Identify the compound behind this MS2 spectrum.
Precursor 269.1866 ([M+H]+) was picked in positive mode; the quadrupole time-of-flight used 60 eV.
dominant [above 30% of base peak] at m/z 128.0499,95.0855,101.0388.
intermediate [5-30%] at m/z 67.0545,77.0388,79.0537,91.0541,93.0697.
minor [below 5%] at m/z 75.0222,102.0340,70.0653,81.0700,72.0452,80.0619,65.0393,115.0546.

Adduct [M+H]+ -> M = 269.1866 - 1.0073 = 268.1793 Da
Accurate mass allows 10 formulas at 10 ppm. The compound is C14H24N2O3 (+2.4 ppm, 4 rings plus double bonds).
Product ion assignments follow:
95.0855 C7H11+, loss of C7H14N2O3
93.0697 C7H9+, loss of C7H16N2O3
91.0541 C7H7+, loss of C7H18N2O3
79.0537 C6H7+, loss of C8H18N2O3
77.0388 C6H5+, loss of C8H20N2O3
75.0222 C6H3+, loss of C8H22N2O3
67.0545 C5H7+, loss of C9H18N2O3
These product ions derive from CN1CCCN(C(=O)C(O)C2CCCCC2)CC1=O, molecular formula C14H24N2O3.
